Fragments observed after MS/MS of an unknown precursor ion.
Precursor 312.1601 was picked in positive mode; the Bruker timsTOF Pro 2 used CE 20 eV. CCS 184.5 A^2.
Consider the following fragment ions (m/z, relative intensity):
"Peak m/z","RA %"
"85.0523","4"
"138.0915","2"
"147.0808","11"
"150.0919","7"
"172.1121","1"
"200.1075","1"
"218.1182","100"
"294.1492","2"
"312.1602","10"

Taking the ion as [M+H]+, the neutral mass is 312.1601 - 1.0073 = 311.1528 Da.
Q: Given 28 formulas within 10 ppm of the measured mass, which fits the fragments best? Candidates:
C19H21NO3 +2.2 ppm, 99%
C14H22ClN5O +4.9 ppm, 98%
C13H22N5O2P +5.5 ppm, 99%
C12H18FN7O2 +7.1 ppm, 99%
Coverage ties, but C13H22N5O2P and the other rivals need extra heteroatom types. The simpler C19H21NO3 is right (+2.2 ppm; RDBE 10).
Observed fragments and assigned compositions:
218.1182 C13H16NO2+, loss of C6H6O
150.0919 C9H12NO+, loss of C10H10O2
147.0808 C10H11O+, loss of C9H11NO2
85.0523 C4H7NO+, loss of C15H15O2
Candidate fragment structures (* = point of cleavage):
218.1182 *CCNC(=O)COc1ccc2c(c1)CCC2
147.0808 *COc1ccc2c(c1)CCC2
85.0523 *CCNC(=O)C*
The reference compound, O=C(COc1ccc2c(c1)CCC2)NCCOc1ccccc1, has the formula C19H21NO3.
